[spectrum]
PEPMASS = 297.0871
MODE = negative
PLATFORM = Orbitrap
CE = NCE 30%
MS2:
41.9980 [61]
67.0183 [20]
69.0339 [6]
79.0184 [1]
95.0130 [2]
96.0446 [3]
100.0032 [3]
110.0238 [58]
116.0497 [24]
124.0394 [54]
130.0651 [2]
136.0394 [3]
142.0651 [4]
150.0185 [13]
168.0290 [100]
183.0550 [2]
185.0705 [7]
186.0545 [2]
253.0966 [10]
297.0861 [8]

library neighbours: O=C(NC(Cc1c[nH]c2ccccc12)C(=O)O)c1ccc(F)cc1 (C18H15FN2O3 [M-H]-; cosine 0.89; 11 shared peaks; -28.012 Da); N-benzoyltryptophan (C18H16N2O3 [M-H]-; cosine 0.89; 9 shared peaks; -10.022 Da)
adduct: [M-H]-
neutral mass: 298.0954
candidate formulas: C14H16F2N2OS (-2.6 ppm), C16H14N2O4 (-3.3 ppm), C10H19ClN2O6 (+4.1 ppm), C9H19N2O7P (+4.7 ppm); 23 CHNOPSFCl formulas within 5 ppm
formula: C16H14N2O4
class: Organic acids and derivatives > Carboxylic acids and derivatives > Amino acids, peptides, and analogues
smiles: c1(C(=O)NC(Cc2c[nH]c3ccccc23)C(=O)O)ccco1
